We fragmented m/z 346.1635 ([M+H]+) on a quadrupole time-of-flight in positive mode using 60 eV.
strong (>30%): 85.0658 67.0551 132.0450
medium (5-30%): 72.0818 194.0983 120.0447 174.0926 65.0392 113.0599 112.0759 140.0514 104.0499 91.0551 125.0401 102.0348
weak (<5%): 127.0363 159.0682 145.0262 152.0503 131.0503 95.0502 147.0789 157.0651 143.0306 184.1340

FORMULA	C17H22F3NO3
GROUPS	amide, benzene ring, trifluoromethyl
SMILES	CCC(CNC(=O)C1CCOCC1)Oc1ccccc1C(F)(F)F
